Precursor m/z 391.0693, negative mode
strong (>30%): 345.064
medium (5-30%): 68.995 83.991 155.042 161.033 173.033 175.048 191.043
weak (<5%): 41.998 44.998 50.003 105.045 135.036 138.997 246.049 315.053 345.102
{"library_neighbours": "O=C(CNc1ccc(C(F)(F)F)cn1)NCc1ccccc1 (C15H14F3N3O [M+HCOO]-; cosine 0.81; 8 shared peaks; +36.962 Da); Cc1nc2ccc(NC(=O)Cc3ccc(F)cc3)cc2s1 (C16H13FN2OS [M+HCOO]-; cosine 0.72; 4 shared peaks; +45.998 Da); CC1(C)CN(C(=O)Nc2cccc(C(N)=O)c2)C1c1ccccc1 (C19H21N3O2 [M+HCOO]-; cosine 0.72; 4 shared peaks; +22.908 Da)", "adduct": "[M+HCOO]-", "formula": "C13H13F3N4O2S", "fragments": "345.064 C13H12F3N4O2S-, 175.048 C7H6F3N2-, 161.033 C6H4F3N2-, 155.042 C7H5F2N2-, 83.991 C3H2NS-", "rdbe": "8", "smiles": "O=C(Cn1nc(C(F)(F)F)c2c1CCOC2)NCc1nccs1", "instrument": "Orbitrap ID-X", "collision_energy": "merged NCE 15/20/60"}
